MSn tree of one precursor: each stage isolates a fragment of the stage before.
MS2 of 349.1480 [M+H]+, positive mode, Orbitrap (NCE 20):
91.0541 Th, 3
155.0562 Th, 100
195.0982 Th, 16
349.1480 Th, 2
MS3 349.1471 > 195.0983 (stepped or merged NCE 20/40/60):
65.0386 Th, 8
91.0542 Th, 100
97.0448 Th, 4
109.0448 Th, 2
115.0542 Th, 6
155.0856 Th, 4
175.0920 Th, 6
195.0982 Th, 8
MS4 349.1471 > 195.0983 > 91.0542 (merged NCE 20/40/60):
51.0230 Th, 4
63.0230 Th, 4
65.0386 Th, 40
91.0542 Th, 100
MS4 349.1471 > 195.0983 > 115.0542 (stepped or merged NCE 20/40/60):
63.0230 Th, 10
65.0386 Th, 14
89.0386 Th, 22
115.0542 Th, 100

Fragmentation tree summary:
C17H19F2N4O2+ -(C5H6N4O2)-> C12H13F2+ -(C5H6F2)-> C7H7+
C17H19F2N4O2+ -(C5H6N4O2)-> C12H13F2+ -(C3H6F2)-> C9H7+
{"formula": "C17H18F2N4O2", "class": "Pyrimidines and pyrimidine derivatives", "smiles": "O=C(NO)c1cnc(NC2(c3ccccc3)CCC(F)(F)CC2)nc1"}
